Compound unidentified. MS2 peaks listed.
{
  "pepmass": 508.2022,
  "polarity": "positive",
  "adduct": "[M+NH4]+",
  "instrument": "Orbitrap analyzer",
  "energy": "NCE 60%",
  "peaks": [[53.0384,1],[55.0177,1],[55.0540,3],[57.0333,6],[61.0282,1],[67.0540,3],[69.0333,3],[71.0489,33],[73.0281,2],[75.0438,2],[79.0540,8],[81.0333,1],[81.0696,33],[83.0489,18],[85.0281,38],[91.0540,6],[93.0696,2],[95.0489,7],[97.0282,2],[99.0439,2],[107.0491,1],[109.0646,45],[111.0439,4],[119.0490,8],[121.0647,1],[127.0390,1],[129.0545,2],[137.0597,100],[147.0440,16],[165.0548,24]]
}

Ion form [M+NH4]+; neutral M computed as 508.2022 - 18.0338 = 490.1684.
Tolerance 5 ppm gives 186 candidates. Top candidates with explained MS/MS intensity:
C15H23FN10O8 -0.1 ppm, 100%
C22H29ClF2N2O6 +0.3 ppm, 100%
C21H30O13 -0.5 ppm, 100%
C21H21F3N8O3 -1.0 ppm, 100%
Coverage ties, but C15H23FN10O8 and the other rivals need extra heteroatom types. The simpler C21H30O13 is right (-0.5 ppm; RDBE 7).
Interpretation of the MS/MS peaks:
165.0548 C9H9O3+, loss of C12H25NO10
147.0440 C9H7O2+, loss of C12H27NO11
137.0597 C8H9O2+, loss of C13H25NO11
109.0646 C7H9O+, loss of C14H25NO12
85.0281 C4H5O2+, loss of C17H29NO11
83.0489 C5H7O+, loss of C16H27NO12
81.0696 C6H9+, loss of C15H25NO13
79.0540 C6H7+, loss of C15H27NO13
71.0489 C4H7O+, loss of C17H27NO12
Which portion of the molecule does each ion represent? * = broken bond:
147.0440 *C1OC=CC2(*)C(=O)C=C(C)C12
85.0281 *C(C)C(O)C(*)O
Which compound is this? Teucardoside, C21H30O13, SMILES CC1=CC(=O)C2(OC3OC(C)C(O)C(O)C3O)C=COC(OC3OC(CO)C(O)C(O)C3O)C12.
Assign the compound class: Lipids and lipid-like molecules > Prenol lipids > Terpene glycosides
Organism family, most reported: Lamiaceae
